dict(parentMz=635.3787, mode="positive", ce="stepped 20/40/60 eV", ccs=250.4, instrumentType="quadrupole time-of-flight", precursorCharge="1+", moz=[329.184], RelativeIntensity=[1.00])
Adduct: [2M+Na]+
Formula: C17H26N2O3
